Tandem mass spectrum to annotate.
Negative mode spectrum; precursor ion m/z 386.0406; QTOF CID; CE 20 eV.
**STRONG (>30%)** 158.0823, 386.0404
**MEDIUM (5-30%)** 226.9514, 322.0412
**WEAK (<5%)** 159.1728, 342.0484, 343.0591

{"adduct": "[M-H]-", "formula": "C16H19BrFNO4", "smiles": "O=C(O)CN(C(=O)CCc1ccc(Br)cc1F)C1CCOCC1"}
